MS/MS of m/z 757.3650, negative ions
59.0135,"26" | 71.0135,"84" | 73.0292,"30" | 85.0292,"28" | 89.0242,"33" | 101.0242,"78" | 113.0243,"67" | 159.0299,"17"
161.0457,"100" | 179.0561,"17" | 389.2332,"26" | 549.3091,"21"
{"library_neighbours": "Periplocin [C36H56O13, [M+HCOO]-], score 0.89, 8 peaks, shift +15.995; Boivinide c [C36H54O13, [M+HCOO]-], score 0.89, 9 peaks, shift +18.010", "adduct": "[M+HCOO]-", "formula": "C36H56O14", "diagnostic_ions": "113.0243 = hexuronic-acid or hexose ring fragment; 59.0135 = acetate or sugar cross-ring ion", "rdbe": "9", "class": "Lipids and lipid-like molecules > Steroids and steroid derivatives > Steroid lactones", "groups": "lactone; alcohol; methoxy; steroid-type tetracycle", "smiles": "O(C1CC(O)C2(C)C(CCC3C2CCC2(C)C(C4=CC(=O)OC4)CCC32O)C1)C1OC(CO)C(OC2OC(C)C(O)C(OC)C2O)C(O)C1O", "instrument": "Orbitrap ID-X", "collision_energy": "NCE 20/30/60 merged"}
